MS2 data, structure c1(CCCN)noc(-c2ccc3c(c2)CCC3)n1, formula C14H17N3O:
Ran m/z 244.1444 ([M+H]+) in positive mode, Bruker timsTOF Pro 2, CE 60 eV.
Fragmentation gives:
over 30%: 91.0550 / 115.0548 | 5 to 30%: 117.0704 | up to 5%: 89.0392 / 145.0652
